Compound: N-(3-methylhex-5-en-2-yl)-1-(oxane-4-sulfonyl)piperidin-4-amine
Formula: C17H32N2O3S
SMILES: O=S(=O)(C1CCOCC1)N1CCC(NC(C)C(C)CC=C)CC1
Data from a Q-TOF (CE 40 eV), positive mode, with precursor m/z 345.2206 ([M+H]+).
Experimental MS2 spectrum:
>30%: 84.0816	96.0812	98.0971	124.1122	129.0483	168.1387
5-30%: 70.0661	85.0651	100.0222	113.1081	114.0918	130.0325	147.0590	148.0431	166.1599	345.2214
